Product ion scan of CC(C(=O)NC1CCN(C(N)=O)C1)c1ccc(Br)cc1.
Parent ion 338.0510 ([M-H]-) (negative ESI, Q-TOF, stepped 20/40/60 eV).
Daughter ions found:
```
[78.9194, 100]
[182.9806, 52]
[295.0454, 59]
[338.0466, 5]
```
CCS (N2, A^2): 175.7
